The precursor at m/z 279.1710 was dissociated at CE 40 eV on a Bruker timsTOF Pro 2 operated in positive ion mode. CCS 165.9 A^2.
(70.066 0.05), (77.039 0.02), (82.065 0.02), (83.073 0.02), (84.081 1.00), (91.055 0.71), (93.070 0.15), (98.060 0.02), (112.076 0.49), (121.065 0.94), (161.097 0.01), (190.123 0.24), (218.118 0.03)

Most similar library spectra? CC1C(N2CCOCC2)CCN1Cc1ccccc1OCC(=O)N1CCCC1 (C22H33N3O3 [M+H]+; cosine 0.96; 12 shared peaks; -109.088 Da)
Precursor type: [M+H]+
Computed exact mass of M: 278.1630
Which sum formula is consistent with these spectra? C15H22N2O3
Precursor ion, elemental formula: C15H23N2O3+
Which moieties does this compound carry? amide; alcohol; secondary amine; benzene ring; pyrrolidine
SMILES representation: O=C(COc1ccccc1CNCCO)N1CCCC1
